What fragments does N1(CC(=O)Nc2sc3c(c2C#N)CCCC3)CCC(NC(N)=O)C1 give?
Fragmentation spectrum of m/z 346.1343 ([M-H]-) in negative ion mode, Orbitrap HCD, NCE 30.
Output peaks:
303.128	100	C15H19N4OS-
346.134	15	C16H20N5O2S-
177.049	8	C9H9N2S-
150.038	6	C8H8NS-
329.107	2	C16H17N4O2S-
